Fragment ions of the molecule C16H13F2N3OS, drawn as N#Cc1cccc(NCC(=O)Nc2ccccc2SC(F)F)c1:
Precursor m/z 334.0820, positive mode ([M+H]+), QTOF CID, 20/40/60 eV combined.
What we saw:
big peaks:
131.0608 [C8H7N2+],136.0220 [C7H6NS+]
mid-size peaks:
102.0344,104.0501,148.0221 [C8H6NS+],156.0283 [C7H7FNS+]
small peaks:
77.0394,176.0345 [C7H8F2NS+]
Ion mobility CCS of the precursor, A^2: 180.3
